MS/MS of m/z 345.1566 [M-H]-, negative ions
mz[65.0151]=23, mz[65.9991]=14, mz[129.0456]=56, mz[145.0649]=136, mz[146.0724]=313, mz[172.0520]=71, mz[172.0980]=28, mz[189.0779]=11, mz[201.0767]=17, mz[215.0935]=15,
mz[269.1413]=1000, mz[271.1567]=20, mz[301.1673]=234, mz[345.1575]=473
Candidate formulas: C17H22N4O4 (-0.7 ppm), C10H27FN6O2S2 (+5.1 ppm), C12H28F2N4OS2 (-9.8 ppm); 54 CHNOPSFCl formulas within 10 ppm. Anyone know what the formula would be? C17H22N4O4. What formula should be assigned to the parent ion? C17H21N4O4-. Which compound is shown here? 1-{5,7-dimethylpyrazolo[1,5-a]pyrimidine-3-carbonyl}-3-(methoxymethyl)piperidine-3-carboxylic acid. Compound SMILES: c1nn2c(C)cc(C)nc2c1C(=O)N1CCCC(COC)(C(=O)O)C1. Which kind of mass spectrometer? Bruker timsTOF Pro 2. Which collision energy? 20/40/60 eV combined. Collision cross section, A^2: 187.9.
